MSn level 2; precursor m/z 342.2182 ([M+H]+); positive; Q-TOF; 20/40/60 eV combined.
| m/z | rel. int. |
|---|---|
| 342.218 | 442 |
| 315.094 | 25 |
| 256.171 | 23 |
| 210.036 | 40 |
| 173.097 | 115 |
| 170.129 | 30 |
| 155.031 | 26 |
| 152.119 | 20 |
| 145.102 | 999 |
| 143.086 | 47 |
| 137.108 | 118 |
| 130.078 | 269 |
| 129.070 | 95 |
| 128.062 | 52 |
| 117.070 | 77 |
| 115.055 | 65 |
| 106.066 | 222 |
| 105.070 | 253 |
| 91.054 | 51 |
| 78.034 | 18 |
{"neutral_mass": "341.2103", "precursor_ion": "C20H28N3O2+", "fragments": "173.097 C12H13O+; 145.102 C11H13+; 137.108 C8H13N2+; 130.078 C10H10+; 129.070 C10H9+; 117.070 C9H9+; 106.066 C7H8N+; 105.070 C8H9+", "formula": "C20H27N3O2", "rdbe": "9", "groups": "amide, urea, benzene ring, piperidine", "smiles": "Cc1cc(C)cc(C2(C(=O)N3CCCC(N4CCNC4=O)C3)CC2)c1"}
